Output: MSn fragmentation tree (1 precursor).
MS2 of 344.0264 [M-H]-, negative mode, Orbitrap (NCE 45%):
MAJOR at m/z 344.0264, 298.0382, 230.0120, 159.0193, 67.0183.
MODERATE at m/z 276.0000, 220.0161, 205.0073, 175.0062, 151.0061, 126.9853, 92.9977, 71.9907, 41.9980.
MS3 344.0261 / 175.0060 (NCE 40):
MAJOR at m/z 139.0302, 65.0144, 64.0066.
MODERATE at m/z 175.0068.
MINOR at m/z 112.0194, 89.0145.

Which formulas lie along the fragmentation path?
C16H11ClN3O2S-, minus C7H7NO2S gives C9H4ClN2-
Question: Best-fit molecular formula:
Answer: C16H12ClN3O2S
Question: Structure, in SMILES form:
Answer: O=C(Nc1c2c(nn1-c1cccc(Cl)c1)CSC2)c1ccco1
